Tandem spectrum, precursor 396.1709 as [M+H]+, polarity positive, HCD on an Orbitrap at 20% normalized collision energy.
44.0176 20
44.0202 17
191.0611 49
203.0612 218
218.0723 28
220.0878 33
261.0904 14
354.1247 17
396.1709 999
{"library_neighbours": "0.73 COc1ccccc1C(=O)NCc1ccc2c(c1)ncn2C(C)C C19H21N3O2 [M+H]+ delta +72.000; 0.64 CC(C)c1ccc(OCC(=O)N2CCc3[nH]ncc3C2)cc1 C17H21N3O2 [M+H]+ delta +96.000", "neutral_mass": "395.1645", "formula": "C22H22FN3O3", "precursor_ion": "C22H23FN3O3+", "fragments": "220.0878 C11H11FN3O+; 203.0612 C11H8FN2O+; 191.0611 C10H8FN2O+", "smiles": "CC(C)c1ccc(OCC(=O)N2CCc3nc4ccc(F)cn4c(=O)c3C2)cc1"}
